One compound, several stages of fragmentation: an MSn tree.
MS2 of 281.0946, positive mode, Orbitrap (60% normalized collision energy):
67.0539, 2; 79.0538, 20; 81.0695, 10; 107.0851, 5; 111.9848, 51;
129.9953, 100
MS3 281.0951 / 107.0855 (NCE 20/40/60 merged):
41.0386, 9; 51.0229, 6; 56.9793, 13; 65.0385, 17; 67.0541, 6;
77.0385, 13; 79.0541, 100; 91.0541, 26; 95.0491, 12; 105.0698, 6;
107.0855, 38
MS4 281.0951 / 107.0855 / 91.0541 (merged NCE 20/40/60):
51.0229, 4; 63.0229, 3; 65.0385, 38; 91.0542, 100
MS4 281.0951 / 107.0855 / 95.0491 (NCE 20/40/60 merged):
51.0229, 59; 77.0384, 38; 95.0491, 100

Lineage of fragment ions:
C13H17N2O3S+, minus C5H6N2O3S gives C8H11+, minus CH4 gives C7H7+
The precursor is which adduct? [M+H]+
Give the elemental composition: C13H16N2O3S
SMILES: O=C(O)C1CC2CCCCC2N1C(=O)c1cscn1
